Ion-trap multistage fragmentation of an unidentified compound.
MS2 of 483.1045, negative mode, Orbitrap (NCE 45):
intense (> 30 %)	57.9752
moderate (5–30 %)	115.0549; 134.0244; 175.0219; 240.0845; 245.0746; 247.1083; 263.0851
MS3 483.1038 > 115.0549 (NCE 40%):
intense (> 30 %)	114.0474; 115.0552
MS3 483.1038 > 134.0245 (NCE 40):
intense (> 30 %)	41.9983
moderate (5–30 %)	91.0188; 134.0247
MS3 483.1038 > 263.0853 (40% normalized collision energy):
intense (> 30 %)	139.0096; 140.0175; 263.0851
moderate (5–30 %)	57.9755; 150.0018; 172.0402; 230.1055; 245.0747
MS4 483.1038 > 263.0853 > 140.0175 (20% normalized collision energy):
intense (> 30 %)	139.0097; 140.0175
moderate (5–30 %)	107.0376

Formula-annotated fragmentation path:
C24H23N2O5S2- -(C15H16N2O5S2)-> C9H7-
C24H23N2O5S2- -(C17H19NO3S2)-> C7H4NO2-
C24H23N2O5S2- -(C11H8O3S)-> C13H15N2O2S- -(C7H9NO)-> C6H6NOS-
Q: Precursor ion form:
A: [M-H]-
Q: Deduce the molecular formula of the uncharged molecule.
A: C24H24N2O5S2
Q: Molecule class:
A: Benzene and substituted derivatives / Benzoic acids and derivatives
Q: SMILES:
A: Cc1ccc(C=C2SC(=S)N(CCCCCC(=O)Nc3ccc(C(=O)O)c(O)c3)C2=O)cc1
